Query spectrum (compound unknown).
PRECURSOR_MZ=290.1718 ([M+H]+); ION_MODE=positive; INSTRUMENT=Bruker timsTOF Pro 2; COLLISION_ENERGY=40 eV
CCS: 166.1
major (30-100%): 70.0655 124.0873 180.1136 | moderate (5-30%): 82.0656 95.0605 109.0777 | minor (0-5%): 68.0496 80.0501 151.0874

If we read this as [M+H]+, the neutral should be 290.1718 - 1.0073 = 289.1645 Da.
10 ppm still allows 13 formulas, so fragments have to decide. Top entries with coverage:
C13H19N7O -2.0 ppm, 100%
C15H22F3NO -2.9 ppm, 90%
C10H20FN7O2 -6.0 ppm, 100%
C13H24FN3OS +7.3 ppm, 100%
C11H24N5O2P -7.7 ppm, 100%
Candidate C13H19N7O preferred (-2.0 ppm, RDBE 8); candidates such as C10H20FN7O2 achieve the same coverage only with more heteroatom kinds.
Fragments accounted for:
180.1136 C9H14N3O+, loss of C4H6N4
124.0873 C6H10N3+, loss of C7H10N4O
109.0777 C6H9N2+, loss of C7H11N5O
95.0605 C5H7N2+, loss of C8H13N5O
82.0656 C5H8N+, loss of C8H12N6O
70.0655 C4H8N+, loss of C9H12N6O; pyrrolinium (proline/pyrrolidine immonium)
68.0496 C4H6N+, loss of C9H14N6O
Compound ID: 1-cyclopropyl-5-{[2-(5-ethyl-1,2,4-oxadiazol-3-yl)pyrrolidin-1-yl]methyl}-1H-1,2,3,4-tetrazole; molecular formula C13H19N7O; SMILES C1(n2nnnc2CN2CCCC2c2noc(CC)n2)CC1
